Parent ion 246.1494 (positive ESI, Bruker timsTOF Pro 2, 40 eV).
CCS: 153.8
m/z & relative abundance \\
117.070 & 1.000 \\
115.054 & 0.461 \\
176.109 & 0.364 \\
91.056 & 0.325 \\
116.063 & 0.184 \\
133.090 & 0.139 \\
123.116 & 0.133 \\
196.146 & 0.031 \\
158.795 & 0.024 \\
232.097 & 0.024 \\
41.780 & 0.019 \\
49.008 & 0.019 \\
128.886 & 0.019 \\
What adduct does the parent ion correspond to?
[M+H-CH3OH]+
Elemental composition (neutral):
C16H23NO3
Can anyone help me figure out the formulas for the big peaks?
133.090 C9H11N+, 117.070 C9H9+, 116.063 C9H8+, 115.054 C9H7+, 91.056 C7H7+
Determine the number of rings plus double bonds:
6
Putative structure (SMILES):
c1ccccc1CC(COC)N(C)C(=O)C1CCCO1
Compound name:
(2S)-N-(1-methoxy-3-phenylpropan-2-yl)-N-methyloxolane-2-carboxamide
